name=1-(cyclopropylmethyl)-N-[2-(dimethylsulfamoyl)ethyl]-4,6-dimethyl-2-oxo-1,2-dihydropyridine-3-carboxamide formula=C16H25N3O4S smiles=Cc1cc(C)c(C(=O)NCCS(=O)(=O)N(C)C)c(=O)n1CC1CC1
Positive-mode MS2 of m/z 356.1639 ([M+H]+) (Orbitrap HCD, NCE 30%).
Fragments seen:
weak: 203.118 [C12H15N2O+]. medium: 150.055 [C8H8NO2+] 168.065 222.112 257.059 [C10H13N2O4S+]. strong: 204.102 [C12H14NO2+] 311.106 [C14H19N2O4S+].
